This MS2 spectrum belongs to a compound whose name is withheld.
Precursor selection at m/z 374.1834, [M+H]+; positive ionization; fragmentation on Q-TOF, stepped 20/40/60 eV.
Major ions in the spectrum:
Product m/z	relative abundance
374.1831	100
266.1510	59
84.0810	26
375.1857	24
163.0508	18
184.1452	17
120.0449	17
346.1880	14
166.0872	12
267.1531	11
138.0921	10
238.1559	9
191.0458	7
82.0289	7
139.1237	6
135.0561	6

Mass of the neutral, [M+H]+ basis: 374.1834 - 1.0073 = 373.1761 Da
We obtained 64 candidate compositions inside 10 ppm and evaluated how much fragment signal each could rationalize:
C15H24FN5O5 -0.1 ppm, 87%
C18H23N5O4 +3.0 ppm, 90%
C16H25F2N5OS +3.6 ppm, 90%
Result: C18H23N5O4 (+3.0 ppm, RDBE 10). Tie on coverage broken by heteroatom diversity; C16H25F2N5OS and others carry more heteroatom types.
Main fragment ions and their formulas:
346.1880 C17H24N5O3+, loss of carbon monoxide (CO)
184.1452 C9H18N3O+, loss of C9H6N2O3
163.0508 C8H7N2O2+, loss of C10H17N3O2
120.0449 C7H6NO+, loss of C11H18N4O3
84.0810 C5H10N+, loss of C13H14N4O4; tetrahydropyridinium (piperidine type)
Parts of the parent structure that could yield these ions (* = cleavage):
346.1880 *CNCCN(*)C1CCCN(C(=O)CCc2nc(-c3ccco3)no2)C1
184.1452 *N1CCCC(N2CCNCC2=O)C1
163.0508 *CCc1nc(-c2ccco2)no1
84.0810 *C1CCCN(*)C1
Assigned: 1-(1-{3-[3-(furan-2-yl)-1,2,4-oxadiazol-5-yl]propanoyl}piperidin-3-yl)piperazin-2-one / C18H23N5O4 / O=C(CCc1nc(-c2ccco2)no1)N1CCCC(N2CCNCC2=O)C1
Positional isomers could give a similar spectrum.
